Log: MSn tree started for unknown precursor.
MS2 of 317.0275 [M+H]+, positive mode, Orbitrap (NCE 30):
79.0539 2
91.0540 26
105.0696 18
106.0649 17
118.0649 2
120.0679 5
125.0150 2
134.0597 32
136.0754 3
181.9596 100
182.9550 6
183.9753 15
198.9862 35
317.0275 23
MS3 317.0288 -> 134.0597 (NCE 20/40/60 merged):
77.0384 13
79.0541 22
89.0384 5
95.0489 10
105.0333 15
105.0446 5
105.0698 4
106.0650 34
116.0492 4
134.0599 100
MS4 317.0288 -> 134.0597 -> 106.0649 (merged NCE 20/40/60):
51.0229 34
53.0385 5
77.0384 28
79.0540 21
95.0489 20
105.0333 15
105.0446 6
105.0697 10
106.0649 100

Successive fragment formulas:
C15H14BrN2O+ -(C7H6BrN)-> C8H8NO+ -(CO)-> C7H8N+
Molecular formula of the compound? C15H13BrN2O. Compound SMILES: O=C(Cc1ccccc1)NN=Cc1ccc(Br)cc1.
